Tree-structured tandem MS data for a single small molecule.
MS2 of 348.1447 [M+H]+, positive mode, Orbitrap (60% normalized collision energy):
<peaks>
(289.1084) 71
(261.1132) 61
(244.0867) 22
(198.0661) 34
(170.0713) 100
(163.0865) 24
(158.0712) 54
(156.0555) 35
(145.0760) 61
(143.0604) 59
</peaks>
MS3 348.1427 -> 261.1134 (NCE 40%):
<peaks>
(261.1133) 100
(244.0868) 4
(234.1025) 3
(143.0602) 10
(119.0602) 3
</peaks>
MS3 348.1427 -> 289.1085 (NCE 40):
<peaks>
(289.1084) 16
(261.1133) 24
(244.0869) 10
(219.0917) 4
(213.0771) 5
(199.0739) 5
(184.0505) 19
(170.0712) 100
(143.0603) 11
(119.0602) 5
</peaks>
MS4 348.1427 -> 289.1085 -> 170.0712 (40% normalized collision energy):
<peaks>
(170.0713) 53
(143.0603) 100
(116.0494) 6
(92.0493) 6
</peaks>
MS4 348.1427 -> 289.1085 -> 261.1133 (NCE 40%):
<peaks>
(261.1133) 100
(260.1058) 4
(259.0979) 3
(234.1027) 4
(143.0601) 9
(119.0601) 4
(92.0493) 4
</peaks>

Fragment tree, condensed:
C19H18N5O2+ -(C3H5NO2)-> C16H13N4+
C19H18N5O2+ -(C2H5NO)-> C17H13N4O+ -(C7H5NO)-> C10H8N3+
C19H18N5O2+ -(C2H5NO)-> C17H13N4O+ -(CO)-> C16H13N4+
- Identify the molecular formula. C19H17N5O2
- Best-matching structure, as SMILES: n1c(C2=C(O)CN(c3cccc(C(=O)NC)c3)C2=N)[nH]c2ccccc12
